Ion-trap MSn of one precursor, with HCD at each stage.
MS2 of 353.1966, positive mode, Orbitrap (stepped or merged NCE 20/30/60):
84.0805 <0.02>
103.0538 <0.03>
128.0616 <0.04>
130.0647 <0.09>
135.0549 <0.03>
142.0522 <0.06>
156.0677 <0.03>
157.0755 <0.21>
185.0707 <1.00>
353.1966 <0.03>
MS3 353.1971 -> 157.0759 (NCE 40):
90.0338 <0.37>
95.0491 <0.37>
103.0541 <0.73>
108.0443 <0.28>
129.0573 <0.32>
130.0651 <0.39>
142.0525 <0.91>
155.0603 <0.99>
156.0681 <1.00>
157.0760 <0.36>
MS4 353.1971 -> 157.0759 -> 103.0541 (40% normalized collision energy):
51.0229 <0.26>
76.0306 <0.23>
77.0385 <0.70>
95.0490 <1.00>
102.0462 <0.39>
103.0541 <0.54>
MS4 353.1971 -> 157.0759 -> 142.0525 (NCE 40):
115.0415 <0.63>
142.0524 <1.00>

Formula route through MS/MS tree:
C20H25N4O2+ -(C10H16N2O2)-> C10H9N2+ -(C2H2N2)-> C8H7+
C20H25N4O2+ -(C10H16N2O2)-> C10H9N2+ -(CH3)-> C9H6N2+
Adduct: [M+H]+
Formula: C20H24N4O2
Smiles: C1(C(=O)NC2CCN(C(=O)c3ccc(-n4cc(C)cn4)cc3)CC2)CC1
